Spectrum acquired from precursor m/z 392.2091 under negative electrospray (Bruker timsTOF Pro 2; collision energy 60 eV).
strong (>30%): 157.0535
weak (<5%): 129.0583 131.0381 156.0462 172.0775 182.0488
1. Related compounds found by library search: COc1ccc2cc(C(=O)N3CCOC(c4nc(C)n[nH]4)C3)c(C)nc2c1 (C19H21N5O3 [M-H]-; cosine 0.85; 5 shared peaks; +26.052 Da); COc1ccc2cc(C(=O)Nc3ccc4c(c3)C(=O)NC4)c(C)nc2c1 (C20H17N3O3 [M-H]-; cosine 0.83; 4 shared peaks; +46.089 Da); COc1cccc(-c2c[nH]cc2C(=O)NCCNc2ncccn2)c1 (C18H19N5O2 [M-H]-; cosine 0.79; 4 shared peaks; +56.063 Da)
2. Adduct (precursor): [M-H]-
3. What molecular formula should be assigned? C22H27N5O2
4. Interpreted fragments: 172.0775 C11H10NO-; 156.0462 C10H6NO-
5. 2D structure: COc1ccc2cc(C(=O)NC3CCCN(c4cc(C)nn4C)C3)c(C)nc2c1
